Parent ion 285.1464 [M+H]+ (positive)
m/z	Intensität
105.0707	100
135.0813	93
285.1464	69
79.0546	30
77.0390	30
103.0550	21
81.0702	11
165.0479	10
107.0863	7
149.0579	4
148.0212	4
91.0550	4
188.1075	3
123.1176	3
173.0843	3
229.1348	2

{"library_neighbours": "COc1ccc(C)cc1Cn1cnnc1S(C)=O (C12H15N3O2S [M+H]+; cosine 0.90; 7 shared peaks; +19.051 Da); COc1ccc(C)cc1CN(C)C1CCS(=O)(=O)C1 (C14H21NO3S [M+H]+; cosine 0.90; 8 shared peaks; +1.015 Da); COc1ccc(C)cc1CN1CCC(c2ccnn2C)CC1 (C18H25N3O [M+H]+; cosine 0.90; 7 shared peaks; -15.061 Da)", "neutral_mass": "284.1386", "formula": "C14H16N6O", "groups": "methoxy; benzene ring", "smiles": "COc1ccc(C)cc1CN(C)c1ccc2nnnn2n1", "name": "N-[(2-methoxy-5-methylphenyl)methyl]-N-methyl-[1,2,3,4]tetrazolo[1,5-b]pyridazin-6-amine", "instrument": "Bruker timsTOF Pro 2", "collision_energy": "stepped 20/40/60 eV", "ccs": "167.6"}
